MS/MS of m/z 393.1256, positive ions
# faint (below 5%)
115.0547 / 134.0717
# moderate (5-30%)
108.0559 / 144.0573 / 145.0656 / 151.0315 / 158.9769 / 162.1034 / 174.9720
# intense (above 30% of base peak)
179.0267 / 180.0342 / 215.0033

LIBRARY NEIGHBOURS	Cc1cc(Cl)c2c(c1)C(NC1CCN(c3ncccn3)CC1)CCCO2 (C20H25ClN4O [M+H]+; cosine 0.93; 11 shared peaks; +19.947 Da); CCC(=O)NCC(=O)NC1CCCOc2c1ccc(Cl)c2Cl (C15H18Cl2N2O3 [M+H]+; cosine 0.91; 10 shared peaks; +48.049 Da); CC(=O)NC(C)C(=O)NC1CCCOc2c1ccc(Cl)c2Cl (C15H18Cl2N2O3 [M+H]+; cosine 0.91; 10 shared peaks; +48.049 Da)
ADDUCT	[M+H]+
FORMULA	C19H22Cl2N4O
FRAGMENTS	215.0033 C10H9Cl2O+, 179.0267 C10H8ClO+, 174.9720 C7H5Cl2O+, 162.1034 C9H12N3+, 158.9769 C7H5Cl2+, 151.0315 C9H8Cl+, 145.0656 C10H9O+, 108.0559 C5H6N3+
SMILES	C1COc2c(ccc(Cl)c2Cl)C(NC2CCN(c3ncccn3)CC2)C1
INSTRUMENT	Bruker timsTOF Pro 2
COLLISION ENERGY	40 eV
CCS	189.4
